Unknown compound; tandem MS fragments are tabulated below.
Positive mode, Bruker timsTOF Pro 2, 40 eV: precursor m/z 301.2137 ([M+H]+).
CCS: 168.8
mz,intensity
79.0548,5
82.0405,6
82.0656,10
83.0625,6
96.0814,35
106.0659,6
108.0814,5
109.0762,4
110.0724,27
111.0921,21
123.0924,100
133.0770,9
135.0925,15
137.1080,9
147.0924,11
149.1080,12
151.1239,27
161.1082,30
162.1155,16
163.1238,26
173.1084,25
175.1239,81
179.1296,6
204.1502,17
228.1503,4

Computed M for [M+H]+: 301.2137 - 1.0073 = 300.2064
Against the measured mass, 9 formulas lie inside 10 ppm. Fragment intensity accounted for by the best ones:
C16H24N6 +0.6 ppm, 99%
C13H25FN6O -3.2 ppm, 65%
C15H29ClN4 -5.5 ppm, 49%
C16H29FN2S +9.6 ppm, 57%
Scoring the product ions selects C16H24N6 (mass error +0.6 ppm, RDBE 8).
Major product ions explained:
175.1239 C11H15N2+, loss of C5H10N4
173.1084 C11H13N2+, loss of C5H12N4
163.1238 C10H15N2+, loss of C6H10N4
161.1082 C10H13N2+, loss of C6H12N4
151.1239 C9H15N2+, loss of C7H10N4
123.0924 C7H11N2+, loss of C9H14N4
110.0724 C5H8N3+, loss of C11H17N3
Assign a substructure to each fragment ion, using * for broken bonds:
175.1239 *CCCC(*)c1nc2c([nH]1)CCCC2
173.1084 *CCCC(*)c1nc2c([nH]1)CCCC2
163.1238 *CCC(*)c1nc2c([nH]1)CCCC2
161.1082 *CCC(*)c1nc2c([nH]1)CCCC2
This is 2-{1-[(1-ethyl-1H-1,2,3-triazol-5-yl)methyl]pyrrolidin-2-yl}-4,5,6,7-tetrahydro-1H-1,3-benzodiazole (C16H24N6): CCn1nncc1CN1CCCC1c1nc2c([nH]1)CCCC2
